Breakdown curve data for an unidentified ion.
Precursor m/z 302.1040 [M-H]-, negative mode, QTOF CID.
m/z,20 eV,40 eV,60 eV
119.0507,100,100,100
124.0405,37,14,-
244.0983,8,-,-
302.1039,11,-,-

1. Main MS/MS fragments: 124.0405 C6H6NO2-, 119.0507 C8H7O-
2. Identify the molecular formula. C16H17NO5
3. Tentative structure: Cc1cc(C(=O)NC(C)c2ccc(OCC(=O)O)cc2)co1
